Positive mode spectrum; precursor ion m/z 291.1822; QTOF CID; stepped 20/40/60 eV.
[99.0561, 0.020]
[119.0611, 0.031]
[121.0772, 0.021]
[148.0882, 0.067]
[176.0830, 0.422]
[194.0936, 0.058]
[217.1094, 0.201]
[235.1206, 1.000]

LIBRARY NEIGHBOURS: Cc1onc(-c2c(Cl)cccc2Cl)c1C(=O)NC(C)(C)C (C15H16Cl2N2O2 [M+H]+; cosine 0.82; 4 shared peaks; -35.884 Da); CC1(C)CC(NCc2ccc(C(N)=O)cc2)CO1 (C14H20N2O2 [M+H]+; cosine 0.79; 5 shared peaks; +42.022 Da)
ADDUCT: [M+H]+
CANDIDATE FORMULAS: C15H22N4O2 (+2.2 ppm), C14H26O6 (+6.8 ppm), C12H26N4O2S (-9.4 ppm); 11 CHNOPSFCl formulas within 10 ppm
FORMULA: C15H22N4O2
NEUTRAL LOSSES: C4H8 (butene) to 235.1206
GROUPS: amide; lactam; pyridine; piperazine
SMILES: CN(C(=O)c1cc(N2CCNC(=O)C2)ccn1)C(C)(C)C
NAME: N-tert-butyl-N-methyl-4-(3-oxopiperazin-1-yl)pyridine-2-carboxamide
